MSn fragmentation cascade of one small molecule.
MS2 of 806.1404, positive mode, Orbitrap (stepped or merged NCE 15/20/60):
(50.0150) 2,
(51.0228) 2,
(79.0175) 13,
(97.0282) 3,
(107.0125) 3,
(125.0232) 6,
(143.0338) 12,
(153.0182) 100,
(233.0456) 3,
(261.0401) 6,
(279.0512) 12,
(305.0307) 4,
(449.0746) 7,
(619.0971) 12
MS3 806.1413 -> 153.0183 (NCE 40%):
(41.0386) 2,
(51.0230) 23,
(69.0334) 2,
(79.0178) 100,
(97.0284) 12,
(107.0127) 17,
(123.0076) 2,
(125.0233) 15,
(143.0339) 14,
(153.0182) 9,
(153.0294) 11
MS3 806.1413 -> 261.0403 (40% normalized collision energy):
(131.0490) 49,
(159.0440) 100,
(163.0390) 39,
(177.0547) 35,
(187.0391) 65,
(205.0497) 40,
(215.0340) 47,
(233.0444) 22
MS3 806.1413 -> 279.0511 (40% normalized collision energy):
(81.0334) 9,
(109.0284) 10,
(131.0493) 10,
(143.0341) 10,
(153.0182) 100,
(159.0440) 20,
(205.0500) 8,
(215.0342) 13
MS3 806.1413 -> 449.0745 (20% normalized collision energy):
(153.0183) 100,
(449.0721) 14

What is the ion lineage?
C34H32NO22+ -(C27H27NO18)-> C7H5O4+
{"adduct": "[M+NH4]+", "formula": "C34H28O22", "class": "Phenylpropanoids and polyketides > Tannins", "np_class": "Shikimates and Phenylpropanoids; Phenolic acids (C6-C1)", "smiles": "O=C(OCC1OC(OC(=O)c2cc(O)c(O)c(O)c2)C(OC(=O)c2cc(O)c(O)c(O)c2)C(O)C1OC(=O)c1cc(O)c(O)c(O)c1)c1cc(O)c(O)c(O)c1", "name": "1,2,4,6-tetragalloylglucose"}
